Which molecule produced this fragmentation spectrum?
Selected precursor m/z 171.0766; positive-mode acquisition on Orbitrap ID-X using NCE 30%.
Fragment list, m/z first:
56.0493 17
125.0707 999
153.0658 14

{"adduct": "[M+H]+", "formula": "C7H10N2O3", "smiles": "CC1=NN(C)C(=O)C1CC(=O)O"}
